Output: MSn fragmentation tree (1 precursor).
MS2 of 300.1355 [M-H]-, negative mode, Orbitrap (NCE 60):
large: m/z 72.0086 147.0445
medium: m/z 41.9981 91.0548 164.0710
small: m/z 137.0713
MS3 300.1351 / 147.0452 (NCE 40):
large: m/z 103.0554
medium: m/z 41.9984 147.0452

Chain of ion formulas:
C16H18N3O3-, minus C7H11N3O gives C9H7O2-
Q: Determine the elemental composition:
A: C16H19N3O3
Q: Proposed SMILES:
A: Cc1n[nH]c(C)c1CC(=O)NC(Cc1ccccc1)C(=O)O
